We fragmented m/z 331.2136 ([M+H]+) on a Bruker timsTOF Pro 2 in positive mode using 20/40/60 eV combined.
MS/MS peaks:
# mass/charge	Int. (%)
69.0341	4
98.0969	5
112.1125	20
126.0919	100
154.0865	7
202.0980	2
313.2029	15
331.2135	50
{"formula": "C18H26N4O2", "smiles": "CCC(C(=O)Nc1cccnc1N1CCCCC1)N1CCCC1=O"}
